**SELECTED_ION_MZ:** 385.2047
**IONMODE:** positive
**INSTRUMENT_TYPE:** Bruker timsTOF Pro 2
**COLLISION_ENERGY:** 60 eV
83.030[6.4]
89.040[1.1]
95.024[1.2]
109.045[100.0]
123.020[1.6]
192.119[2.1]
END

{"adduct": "[M+H]+", "formula": "C21H25FN4O2", "smiles": "O=C(NC1CCN(Cc2ccccc2F)CC1)c1cnc(OCC2CC2)cn1"}
